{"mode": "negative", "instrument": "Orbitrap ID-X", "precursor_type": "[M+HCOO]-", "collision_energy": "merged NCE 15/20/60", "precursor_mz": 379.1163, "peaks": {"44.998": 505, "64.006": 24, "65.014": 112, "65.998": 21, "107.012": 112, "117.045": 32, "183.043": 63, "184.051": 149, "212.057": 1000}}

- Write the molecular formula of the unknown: C17H14N6O2
- Inferred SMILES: c1noc(C2CC2)c1Cn1cnc2c(nnn2-c2ccccc2)c1=O
